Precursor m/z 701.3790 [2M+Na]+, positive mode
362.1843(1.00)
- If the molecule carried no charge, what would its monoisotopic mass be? 339.1947
- What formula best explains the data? C20H25N3O2
- MS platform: Bruker timsTOF Pro 2
- CE: 20 eV
- Collision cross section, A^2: 275.7
